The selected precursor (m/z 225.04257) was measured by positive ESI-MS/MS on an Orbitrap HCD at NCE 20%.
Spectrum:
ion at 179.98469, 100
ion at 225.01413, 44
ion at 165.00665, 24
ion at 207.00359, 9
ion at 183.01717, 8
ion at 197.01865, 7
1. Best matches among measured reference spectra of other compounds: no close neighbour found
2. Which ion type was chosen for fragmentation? [M+H-H2O]+
3. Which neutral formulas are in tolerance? C10H11ClN2O3 (+0.2 ppm), C5H12Cl2N6O (+3.7 ppm), C6H9F3N4OS (+3.9 ppm); 12 CHNOPSFCl formulas within 5 ppm
4. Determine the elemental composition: C10H11ClN2O3
5. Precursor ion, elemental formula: C10H10ClN2O2+
6. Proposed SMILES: CN(C)C(=O)Nc1ccc(Cl)c(C(=O)O)c1
